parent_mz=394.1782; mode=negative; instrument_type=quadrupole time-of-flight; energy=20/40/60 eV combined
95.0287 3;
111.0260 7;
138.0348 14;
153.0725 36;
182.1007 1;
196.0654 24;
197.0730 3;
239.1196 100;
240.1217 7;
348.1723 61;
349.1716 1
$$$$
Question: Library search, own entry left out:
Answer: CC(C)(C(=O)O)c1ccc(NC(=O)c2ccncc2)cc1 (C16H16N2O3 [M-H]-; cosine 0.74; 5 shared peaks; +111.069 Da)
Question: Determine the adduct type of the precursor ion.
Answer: [M+HCOO]-
Question: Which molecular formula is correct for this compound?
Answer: C18H24FN3O3
Question: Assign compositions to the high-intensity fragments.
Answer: 348.1723 C18H23FN3O3-; 239.1196 C12H16FN2O2-; 196.0654 C9H9FN2O2-; 153.0725 C9H10FO-; 111.0260 C6H4FO-
Question: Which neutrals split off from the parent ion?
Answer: CH2O2 (formic acid from the adduct) to 348.1723
Question: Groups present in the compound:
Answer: urea; benzene ring; aryl fluoride
Question: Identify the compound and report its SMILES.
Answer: Cc1noc(C)c1CN(C)C(=O)NCc1ccc(OC(C)C)c(F)c1
